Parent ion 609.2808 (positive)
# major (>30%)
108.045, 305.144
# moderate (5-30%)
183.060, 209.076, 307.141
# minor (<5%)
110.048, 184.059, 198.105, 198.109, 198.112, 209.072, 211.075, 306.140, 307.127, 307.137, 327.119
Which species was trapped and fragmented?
[2M+H]+
Determine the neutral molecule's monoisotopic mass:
304.1358
What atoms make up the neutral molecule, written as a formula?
C15H20N4OS
Double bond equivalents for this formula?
8
Assigned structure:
O=C(c1c[nH]cc1C)N1CCSCC1c1cnn(CC)c1
Instrument:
Bruker timsTOF Pro 2
CE:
40 eV
Collision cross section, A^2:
250.5
